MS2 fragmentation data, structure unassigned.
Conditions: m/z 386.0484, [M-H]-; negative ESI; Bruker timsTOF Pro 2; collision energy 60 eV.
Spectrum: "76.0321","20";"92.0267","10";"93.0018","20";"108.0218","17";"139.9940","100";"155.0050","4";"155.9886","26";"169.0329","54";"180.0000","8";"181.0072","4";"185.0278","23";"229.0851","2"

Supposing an [M-H]- ion, M works out to 386.0484 + 1.0073 = 387.0557 Da.
10 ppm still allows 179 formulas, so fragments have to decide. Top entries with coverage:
C17H14ClN5O2S 0.0 ppm, 100%
C11H13ClF3N5O5 -0.1 ppm, 100%
C14H17N3O6S2 -0.5 ppm, 100%
Equal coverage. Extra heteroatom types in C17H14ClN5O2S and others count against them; C14H17N3O6S2 stands (-0.5 ppm, RDBE 8).
Diagnostic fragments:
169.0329 C8H9O2S-, loss of C6H7N3O4S
155.9886 C4H2N3O2S-, loss of C10H14O4S
155.0050 C6H5NO2S-, loss of C8H11N2O4S
108.0218 C4H2N3O-, loss of C10H14O5S2
93.0018 C2H5O2S-, loss of C12H11N3O4S
92.0267 C4H2N3-, loss of C10H14O6S2
76.0321 C6H4-, loss of C8H12N3O6S2
Portions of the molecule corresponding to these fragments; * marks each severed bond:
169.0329 *c1ccc(S(=O)(=O)CC)cc1
155.0050 *NS(=O)(=O)c1ccc(*)cc1
108.0218 *Nc1cc(C(*)=O)n[nH]1
93.0018 *S(=O)(=O)CC
So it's CCOC(=O)c1cc(NS(=O)(=O)c2ccc(S(=O)(=O)CC)cc2)[nH]n1, which fits C14H17N3O6S2.
